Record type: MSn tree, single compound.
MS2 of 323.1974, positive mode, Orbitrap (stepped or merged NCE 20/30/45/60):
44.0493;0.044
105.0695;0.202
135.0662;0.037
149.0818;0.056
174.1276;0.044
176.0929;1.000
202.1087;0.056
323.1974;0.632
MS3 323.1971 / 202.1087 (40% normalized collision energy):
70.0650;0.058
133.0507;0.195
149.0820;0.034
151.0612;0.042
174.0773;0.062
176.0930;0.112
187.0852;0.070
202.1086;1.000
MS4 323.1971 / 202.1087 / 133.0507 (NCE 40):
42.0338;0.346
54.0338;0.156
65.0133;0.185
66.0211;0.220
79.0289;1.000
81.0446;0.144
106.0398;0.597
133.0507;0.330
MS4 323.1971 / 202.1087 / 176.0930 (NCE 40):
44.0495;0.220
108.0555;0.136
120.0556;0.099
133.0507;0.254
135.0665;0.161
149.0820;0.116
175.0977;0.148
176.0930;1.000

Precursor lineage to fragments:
C18H23N6+, minus C8H11N gives C10H12N5+, minus C4H7N gives C6H5N4+
C18H23N6+, minus C8H11N gives C10H12N5+, minus C2H2 gives C8H10N5+
What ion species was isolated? [M+H]+. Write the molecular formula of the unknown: C18H22N6. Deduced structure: Cn1cnc2c(N3CCN(CCc4ccccc4)CC3)ncnc21. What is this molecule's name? 9-methyl-6-[4-(2-phenylethyl)piperazin-1-yl]-9H-purine.
